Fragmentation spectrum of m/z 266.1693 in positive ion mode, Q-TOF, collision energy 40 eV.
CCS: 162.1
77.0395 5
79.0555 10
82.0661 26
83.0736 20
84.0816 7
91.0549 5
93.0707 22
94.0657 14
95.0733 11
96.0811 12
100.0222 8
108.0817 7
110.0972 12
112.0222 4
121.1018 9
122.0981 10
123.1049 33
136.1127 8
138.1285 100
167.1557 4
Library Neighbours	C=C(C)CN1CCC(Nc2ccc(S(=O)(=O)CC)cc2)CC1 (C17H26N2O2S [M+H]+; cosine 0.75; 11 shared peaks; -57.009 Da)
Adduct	[M+H]+
Neutral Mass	265.1613
Formula	C14H23N3S
Fragments	138.1285 C9H16N+, 123.1049 C8H13N+, 93.0707 C7H9+, 83.0736 C5H9N+, 82.0661 C5H8N+
Groups	secondary amine, piperidine, thiazole
Smiles	Cc1csc(CNC2C3CCCNC3C2(C)C)n1
